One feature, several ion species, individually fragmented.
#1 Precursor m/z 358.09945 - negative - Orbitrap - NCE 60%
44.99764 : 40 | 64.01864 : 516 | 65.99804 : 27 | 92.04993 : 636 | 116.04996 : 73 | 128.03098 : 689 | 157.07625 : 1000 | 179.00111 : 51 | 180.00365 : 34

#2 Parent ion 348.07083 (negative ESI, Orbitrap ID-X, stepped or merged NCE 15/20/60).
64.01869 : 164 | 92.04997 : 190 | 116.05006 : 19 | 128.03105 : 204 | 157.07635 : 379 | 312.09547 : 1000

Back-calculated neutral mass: 313.1012 from 358.09945 as [M+HCOO]-, 313.1014 from 348.07083 as [M+Cl]-.
Q: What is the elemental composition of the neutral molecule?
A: C17H13F2N3O
Q: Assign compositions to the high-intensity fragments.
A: from the [M+HCOO]- precursor, 157.07625 C10H9N2-, 128.03098 C6H4F2N-, 92.04993 C6H6N-, 64.01864 C4H2N-
Q: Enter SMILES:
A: Cc1c(C(=O)Nc2cc(F)cc(F)c2)cnn1-c1ccccc1
Q: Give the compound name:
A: N-(3,5-difluorophenyl)-5-methyl-1-phenyl-1H-pyrazole-4-carboxamide
